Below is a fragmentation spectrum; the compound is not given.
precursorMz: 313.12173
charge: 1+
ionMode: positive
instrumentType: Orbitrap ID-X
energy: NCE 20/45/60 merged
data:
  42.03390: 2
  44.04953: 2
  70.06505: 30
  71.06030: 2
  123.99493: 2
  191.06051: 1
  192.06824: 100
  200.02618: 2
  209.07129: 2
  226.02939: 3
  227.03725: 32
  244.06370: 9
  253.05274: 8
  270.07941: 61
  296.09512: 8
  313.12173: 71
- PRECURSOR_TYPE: [M+H]+
- Monoisotopic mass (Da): 312.1142
- Give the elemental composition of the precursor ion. C17H18ClN4+
- Write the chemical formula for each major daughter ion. 296.09512 C17H15ClN3+; 270.07941 C15H13ClN3+; 253.05274 C15H10ClN2+; 244.06370 C13H11ClN3+; 227.03725 C13H8ClN2+; 226.02939 C13H7ClN2+; 192.06824 C13H8N2+; 70.06505 C4H8N+
- Identify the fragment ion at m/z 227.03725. C13H8ClN2+
- Neutral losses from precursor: H3N (ammonia) to 296.09512
- Anyone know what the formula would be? C17H17ClN4
- how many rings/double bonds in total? 11
- Class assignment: Organoheterocyclic compounds > Benzodiazepines > Dibenzodiazepines
- functional_groups: secondary amine, aniline nitrogen, benzene ring, piperazine, aryl chloride
- Exam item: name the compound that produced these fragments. N-Desmethylclozapine
- Structure, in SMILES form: Clc1ccc2c(c1)N=C(N1CCNCC1)c1ccccc1N2
